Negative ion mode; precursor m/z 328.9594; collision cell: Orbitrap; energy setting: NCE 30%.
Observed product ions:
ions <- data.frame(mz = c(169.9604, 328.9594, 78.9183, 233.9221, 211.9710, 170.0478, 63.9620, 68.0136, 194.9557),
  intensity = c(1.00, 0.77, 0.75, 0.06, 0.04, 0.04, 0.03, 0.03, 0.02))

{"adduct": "[M-H]-", "formula": "C11H11BrN2O3S", "smiles": "Cc1noc(C)c1S(=O)(=O)Nc1ccc(Br)cc1"}
